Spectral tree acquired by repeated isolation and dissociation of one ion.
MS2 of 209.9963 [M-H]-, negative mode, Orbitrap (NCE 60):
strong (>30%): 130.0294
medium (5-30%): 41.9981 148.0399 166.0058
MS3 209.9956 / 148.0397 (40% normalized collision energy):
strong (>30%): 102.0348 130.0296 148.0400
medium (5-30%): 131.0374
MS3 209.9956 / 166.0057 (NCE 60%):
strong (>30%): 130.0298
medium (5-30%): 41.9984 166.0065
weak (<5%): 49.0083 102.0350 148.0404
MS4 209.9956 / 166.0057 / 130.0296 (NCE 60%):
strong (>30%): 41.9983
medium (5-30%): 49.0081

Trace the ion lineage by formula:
C9H5ClNO3-, minus CO2 gives C8H5ClNO-, minus ClH gives C8H4NO-
Elemental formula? C9H6ClNO3. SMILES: N1C(=O)Cc2cc(C(=O)O)c(Cl)cc21.
